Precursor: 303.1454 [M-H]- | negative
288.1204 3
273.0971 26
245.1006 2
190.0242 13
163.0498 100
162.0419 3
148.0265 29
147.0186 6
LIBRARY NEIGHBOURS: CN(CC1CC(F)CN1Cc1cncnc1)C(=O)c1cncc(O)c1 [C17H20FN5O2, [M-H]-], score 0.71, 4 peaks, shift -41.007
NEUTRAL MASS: 304.1535
FORMULA: C15H20N4O3
SMILES: COc1ccc(OC)c(Nc2nc(=O)c(C(C)(C)C)n[nH]2)c1
INSTRUMENT: Orbitrap ID-X
COLLISION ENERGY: NCE 45
